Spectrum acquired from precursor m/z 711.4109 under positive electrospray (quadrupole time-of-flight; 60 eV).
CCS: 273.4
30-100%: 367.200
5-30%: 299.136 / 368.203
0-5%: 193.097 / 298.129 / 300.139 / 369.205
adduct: [2M+Na]+
formula: C20H28N2O3
groups: amide, benzene ring
smiles: CC1CC1C(=O)NCCC(=O)NCc1ccccc1OC1CCCC1
